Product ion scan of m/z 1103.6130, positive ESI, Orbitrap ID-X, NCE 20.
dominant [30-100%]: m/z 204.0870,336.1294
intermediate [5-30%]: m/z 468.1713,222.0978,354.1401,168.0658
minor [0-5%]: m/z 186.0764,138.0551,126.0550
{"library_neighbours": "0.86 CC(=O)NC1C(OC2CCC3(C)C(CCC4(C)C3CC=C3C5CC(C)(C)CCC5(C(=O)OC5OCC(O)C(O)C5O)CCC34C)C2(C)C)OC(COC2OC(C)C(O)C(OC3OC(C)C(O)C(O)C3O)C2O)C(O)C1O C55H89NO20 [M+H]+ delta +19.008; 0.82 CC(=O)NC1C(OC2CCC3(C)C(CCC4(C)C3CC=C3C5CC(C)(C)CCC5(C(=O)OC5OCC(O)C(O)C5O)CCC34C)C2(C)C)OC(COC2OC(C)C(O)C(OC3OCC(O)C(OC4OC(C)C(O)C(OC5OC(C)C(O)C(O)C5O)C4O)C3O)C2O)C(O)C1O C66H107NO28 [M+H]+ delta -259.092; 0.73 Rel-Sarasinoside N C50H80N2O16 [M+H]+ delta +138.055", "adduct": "[M+NH4]+", "formula": "C54H87NO21", "fragments": "468.1713 C18H30NO13+; 204.0870 C8H14NO5+", "groups": "ester; amide; alcohol; glycoside", "smiles": "O=C(C)NC1C(OC2CCC3(C)C(CCC4(C)C3CC=C3C5CC(C)(C)CCC5(C(=O)OC5OC(CO)C(O)C(O)C5O)CCC34C)C2(C)C)OC(COC2OCC(O)C(O)C2OC2OCC(O)C(O)C2O)C(O)C1O"}
